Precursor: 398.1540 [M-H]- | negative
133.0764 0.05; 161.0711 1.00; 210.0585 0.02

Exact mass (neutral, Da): 399.1617
Candidate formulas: C11H23F2N9O3S (0.0 ppm), C21H25N3O3S (-1.0 ppm), C16H26ClN7OS (+1.2 ppm), C14H27F5NO4P (+3.7 ppm); 53 CHNOPSFCl formulas within 5 ppm
What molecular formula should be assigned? C21H25N3O3S
What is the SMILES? Cc1nn(CCNS(=O)(=O)c2ccc3c(c2)CCCC3)c(C)c1-c1ccco1
Which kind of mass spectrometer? Orbitrap ID-X
CE: NCE 45%
